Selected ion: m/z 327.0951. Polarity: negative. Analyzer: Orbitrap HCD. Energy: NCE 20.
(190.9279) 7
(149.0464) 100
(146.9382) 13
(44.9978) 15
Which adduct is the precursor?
[M+HCOO]-
Candidate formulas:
C11H20ClFN2OS (0.0 ppm), C17H12F2N2 (+0.1 ppm), C11H14N4O5 (+1.7 ppm), C14H19ClN2S (+4.1 ppm), C10H19ClN2O5 (-4.8 ppm); 15 CHNOPSFCl formulas within 5 ppm
Elemental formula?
C11H14N4O5
Label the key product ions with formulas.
149.0464 C6H5N4O-
What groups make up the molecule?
alcohol, imidazole, pyrimidine
Write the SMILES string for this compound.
Cn1cnc2c(ncn2C2OC(CO)C(O)C2O)c1=O
Common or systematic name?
1-Methylinosine
